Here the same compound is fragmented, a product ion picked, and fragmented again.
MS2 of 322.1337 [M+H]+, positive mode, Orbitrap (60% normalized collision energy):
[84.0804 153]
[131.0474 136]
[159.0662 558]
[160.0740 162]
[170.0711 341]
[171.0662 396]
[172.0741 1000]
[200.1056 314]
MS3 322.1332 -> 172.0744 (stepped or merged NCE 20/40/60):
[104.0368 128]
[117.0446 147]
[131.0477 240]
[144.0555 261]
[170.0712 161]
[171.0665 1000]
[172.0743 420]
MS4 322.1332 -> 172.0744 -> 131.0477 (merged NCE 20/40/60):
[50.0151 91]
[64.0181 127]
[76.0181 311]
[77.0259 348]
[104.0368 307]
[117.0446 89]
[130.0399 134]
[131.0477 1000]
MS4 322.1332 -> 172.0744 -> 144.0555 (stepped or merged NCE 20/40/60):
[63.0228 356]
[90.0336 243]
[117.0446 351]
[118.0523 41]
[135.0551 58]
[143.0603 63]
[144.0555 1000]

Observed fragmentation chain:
C14H20N5O2S+ -(C5H12NO2S)-> C9H8N4+ -(C2H3N)-> C7H5N3+
C14H20N5O2S+ -(C5H12NO2S)-> C9H8N4+ -(CH2N)-> C8H6N3+
Q: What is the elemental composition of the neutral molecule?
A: C14H19N5O2S
Q: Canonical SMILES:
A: CN(C1CCCN(c2ncnc3cnccc23)C1)S(C)(=O)=O
